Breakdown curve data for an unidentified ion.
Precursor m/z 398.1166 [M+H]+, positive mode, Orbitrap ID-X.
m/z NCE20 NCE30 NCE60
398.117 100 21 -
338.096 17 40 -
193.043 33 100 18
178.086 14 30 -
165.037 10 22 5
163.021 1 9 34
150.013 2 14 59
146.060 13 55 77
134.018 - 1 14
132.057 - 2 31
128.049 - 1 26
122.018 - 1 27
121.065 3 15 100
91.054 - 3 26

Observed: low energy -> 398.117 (C20H20N3O4S+) base peak; high energy -> 121.065 (C8H9O+) base peak.
- Top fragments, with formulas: 338.096 C18H16N3O2S+; 193.043 C9H9N2OS+; 178.086 C10H12NO2+; 146.060 C9H8NO+; 132.057 C9H8O+; 128.049 C9H6N+; 121.065 C8H9O+; 91.054 C7H7+
- Which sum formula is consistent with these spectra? C20H19N3O4S
- SMILES: c1ccccc1CC(NC(=O)c1snnc1-c1ccc(OC)cc1)C(=O)OC
